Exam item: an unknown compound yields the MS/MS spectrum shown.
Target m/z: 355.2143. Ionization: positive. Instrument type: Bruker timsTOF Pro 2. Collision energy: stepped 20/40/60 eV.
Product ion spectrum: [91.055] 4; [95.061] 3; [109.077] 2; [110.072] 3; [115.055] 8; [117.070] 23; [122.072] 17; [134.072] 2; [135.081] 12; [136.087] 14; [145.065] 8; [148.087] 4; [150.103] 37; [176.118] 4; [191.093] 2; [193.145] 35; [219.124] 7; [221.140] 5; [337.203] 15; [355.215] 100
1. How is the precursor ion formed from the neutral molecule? [M+H]+
2. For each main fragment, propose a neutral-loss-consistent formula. 337.203 C20H25N4O+; 193.145 C10H17N4+; 150.103 C8H12N3+; 136.087 C7H10N3+; 135.081 C9H11O+; 122.072 C6H8N3+; 117.070 C9H9+; 115.055 C9H7+
3. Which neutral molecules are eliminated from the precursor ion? H2O (water) to 337.203
4. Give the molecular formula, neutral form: C20H26N4O2
5. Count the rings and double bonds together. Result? 10
6. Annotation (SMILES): C1CN(C(=O)C(C)(O)Cc2ccccc2)CCCN1c1ccc(C)nn1
